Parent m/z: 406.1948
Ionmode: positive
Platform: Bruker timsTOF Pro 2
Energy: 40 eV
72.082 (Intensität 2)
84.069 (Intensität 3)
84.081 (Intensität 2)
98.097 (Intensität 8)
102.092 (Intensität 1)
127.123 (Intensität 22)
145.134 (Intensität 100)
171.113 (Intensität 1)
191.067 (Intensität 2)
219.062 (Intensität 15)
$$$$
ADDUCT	[M+H]+
NEUTRAL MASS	405.1864
CANDIDATE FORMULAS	C21H25F2N3O3 (+2.8 ppm), C14H33FN3O5PS (+3.1 ppm), C15H28ClN7O4 (-4.0 ppm); 103 CHNOPSFCl formulas within 10 ppm
FORMULA	C21H25F2N3O3
FRAGMENTS	219.062 C13H9F2O+, 145.134 C7H17N2O+, 127.123 C7H15N2+, 98.097 C6H12N+
SMILES	CC(O)CN1CCN(C(=O)NCc2ccc(Oc3ccccc3F)c(F)c2)CC1
